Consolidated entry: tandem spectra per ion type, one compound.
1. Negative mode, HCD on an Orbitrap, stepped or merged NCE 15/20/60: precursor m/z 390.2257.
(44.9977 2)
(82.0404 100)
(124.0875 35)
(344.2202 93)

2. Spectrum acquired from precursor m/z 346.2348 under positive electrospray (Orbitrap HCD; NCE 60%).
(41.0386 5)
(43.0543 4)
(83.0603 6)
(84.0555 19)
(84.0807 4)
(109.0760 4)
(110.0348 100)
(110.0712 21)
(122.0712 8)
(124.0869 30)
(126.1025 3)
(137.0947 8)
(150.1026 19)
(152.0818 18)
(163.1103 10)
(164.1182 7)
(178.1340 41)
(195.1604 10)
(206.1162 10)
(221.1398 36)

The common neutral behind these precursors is 345.2275 from 390.2257 as [M+HCOO]-, 345.2275 from 346.2348 as [M+H]+.
1. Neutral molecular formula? C17H27N7O
2. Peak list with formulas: from the [M+HCOO]- precursor, 344.2202 C17H26N7O-, 124.0875 C6H10N3-, 82.0404 C3H4N3-
3. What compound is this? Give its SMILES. CCCn1nccc1NC(=O)NC1CCCN(c2cc(C)nn2C)C1
